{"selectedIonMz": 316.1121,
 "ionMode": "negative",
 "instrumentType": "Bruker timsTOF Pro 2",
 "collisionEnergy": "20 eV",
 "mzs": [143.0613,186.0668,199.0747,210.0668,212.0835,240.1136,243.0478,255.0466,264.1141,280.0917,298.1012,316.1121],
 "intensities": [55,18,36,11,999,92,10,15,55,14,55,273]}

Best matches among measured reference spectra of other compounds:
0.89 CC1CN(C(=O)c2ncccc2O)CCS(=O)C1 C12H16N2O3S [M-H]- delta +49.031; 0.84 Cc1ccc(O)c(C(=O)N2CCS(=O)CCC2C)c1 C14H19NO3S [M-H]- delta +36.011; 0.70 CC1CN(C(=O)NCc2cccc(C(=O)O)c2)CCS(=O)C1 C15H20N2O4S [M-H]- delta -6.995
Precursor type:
[M-H]-
Formula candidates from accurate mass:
C16H19N3O2S (-1.3 ppm), C10H22Cl2FN5O (+2.6 ppm), C11H22F3N3S2 (-4.3 ppm), C10H25Cl2N5S (-4.4 ppm), C21H16FNO (-7.0 ppm); 49 CHNOPSFCl formulas within 10 ppm
MolecularFormula:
C16H19N3O2S
Resolved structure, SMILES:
c1(-c2ccccc2)cc(C(=O)N2CCS(=O)CC(C)C2)n[nH]1
